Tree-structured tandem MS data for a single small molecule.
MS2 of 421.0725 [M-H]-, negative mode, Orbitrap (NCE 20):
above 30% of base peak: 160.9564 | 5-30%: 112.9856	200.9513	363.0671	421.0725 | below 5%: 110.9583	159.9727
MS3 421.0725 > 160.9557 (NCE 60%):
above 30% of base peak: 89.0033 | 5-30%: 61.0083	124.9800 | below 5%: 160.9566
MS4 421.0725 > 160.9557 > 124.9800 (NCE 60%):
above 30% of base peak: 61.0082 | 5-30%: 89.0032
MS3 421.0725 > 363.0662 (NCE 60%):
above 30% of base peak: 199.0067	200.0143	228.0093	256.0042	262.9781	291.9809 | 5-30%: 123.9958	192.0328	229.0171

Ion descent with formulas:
C20H19Cl2N2O4- -(C14H16N2O3)-> C6H3Cl2O- -(ClH)-> C6H2ClO-
C20H19Cl2N2O4- -(C2H2O2)-> C18H17Cl2N2O2-
{"formula": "C20H20Cl2N2O4", "smiles": "CN1C(=O)C(C)(C)COc2cc(NC(=O)COc3ccc(Cl)cc3Cl)ccc21"}
